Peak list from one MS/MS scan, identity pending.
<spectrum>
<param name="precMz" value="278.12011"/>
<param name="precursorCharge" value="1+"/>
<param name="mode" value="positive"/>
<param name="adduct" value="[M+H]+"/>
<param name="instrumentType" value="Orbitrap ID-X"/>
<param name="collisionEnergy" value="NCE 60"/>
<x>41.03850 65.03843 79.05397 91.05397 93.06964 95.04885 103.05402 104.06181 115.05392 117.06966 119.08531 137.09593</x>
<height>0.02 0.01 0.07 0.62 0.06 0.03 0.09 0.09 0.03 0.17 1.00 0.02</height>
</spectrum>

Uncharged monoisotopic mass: 277.1136. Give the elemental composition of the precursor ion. C15H20NO2S+. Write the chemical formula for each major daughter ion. 119.08531 C9H11+, 117.06966 C9H9+, 104.06181 C8H8+, 103.05402 C8H7+, 79.05397 C6H7+. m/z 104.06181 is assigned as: C8H8+. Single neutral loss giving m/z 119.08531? C6H9NO2S. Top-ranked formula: C15H19NO2S. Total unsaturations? 7. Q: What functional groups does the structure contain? benzene ring. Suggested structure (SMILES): Cc1cc(C)c(S(=O)(=O)n2cc(C)cc2C)c(C)c1.
